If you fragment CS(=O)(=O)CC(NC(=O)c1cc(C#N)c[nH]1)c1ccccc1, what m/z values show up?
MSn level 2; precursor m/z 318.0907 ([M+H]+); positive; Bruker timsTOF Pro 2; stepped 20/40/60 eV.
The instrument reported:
78.0462/0.11; 78.0487/0.14; 91.0546/0.20; 93.0434/0.08; 103.0545/0.11; 103.0585/0.10; 104.0633/1.00; 119.0259/0.33; 119.0498/0.07; 120.0589/0.07; 136.0387/0.06; 136.0536/0.07; 140.0492/0.05; 183.0466/0.31; 289.0748/0.04
